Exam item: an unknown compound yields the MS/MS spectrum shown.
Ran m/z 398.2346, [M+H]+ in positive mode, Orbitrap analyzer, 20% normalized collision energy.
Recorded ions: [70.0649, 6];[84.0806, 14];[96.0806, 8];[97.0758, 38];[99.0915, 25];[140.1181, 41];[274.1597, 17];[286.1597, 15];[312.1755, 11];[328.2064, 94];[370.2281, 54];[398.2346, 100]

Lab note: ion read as [M+H]+, so M = 398.2346 - 1.0073 = 397.2273 Da.
Formula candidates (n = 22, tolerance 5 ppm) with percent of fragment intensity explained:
C14H32FN7O3S +0.5 ppm, 100%
C15H36N5O3PS -0.8 ppm, 97%
C25H27N5 +1.7 ppm, 100%
C17H28F5N5 +2.1 ppm, 100%
C17H31N7O2S +3.3 ppm, 100%
Parsimony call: C25H27N5 (+1.7 ppm, RDBE 15) beats C17H28F5N5, which covers the fragments equally but needs more heteroatom kinds.
Breaking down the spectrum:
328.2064 C24H26N+, loss of CH2N4
312.1755 C23H22N+, loss of C2H6N4
286.1597 C21H20N+, loss of C4H8N4
274.1597 C20H20N+, loss of C5H8N4
96.0806 C6H10N+, loss of C19H18N4
84.0806 C5H10N+, loss of C20H18N4; tetrahydropyridinium (piperidine type)
70.0649 C4H8N+, loss of C21H20N4
Cleaved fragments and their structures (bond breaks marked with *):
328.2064 *CCCCN1CCC(=C2c3ccccc3C=Cc3ccccc32)CC1
312.1755 *CCCN1CCC(=C2c3ccccc3C=Cc3ccccc32)CC1
286.1597 *CN1CCC(=C2c3ccccc3C=Cc3ccccc32)CC1
274.1597 *N1CCC(=C2c3ccccc3C=Cc3ccccc32)CC1
Molecule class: Benzenoids / Dibenzocycloheptenes
What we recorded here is AT-56, with formula C25H27N5 and SMILES C1=Cc2ccccc2C(=C2CCN(CCCCc3nn[nH]n3)CC2)c2ccccc21.
